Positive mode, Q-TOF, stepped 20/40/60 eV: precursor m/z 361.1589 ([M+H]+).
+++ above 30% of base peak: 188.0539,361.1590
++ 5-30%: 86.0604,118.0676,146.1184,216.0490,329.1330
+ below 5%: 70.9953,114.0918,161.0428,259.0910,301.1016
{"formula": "C19H24N2O3S", "smiles": "COCCC1COCCN1C(=O)Cc1csc(-c2ccc(C)cc2)n1", "name": "1-[3-(2-methoxyethyl)morpholin-4-yl]-2-[2-(4-methylphenyl)-1,3-thiazol-4-yl]ethan-1-one"}
